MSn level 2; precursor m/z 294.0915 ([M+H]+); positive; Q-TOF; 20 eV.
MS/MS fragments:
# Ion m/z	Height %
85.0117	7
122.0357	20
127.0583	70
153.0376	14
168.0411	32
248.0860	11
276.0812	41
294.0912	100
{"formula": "C13H15N3O3S", "smiles": "CCCc1ccc(C(=O)Nc2ccn(CC(=O)O)n2)s1"}
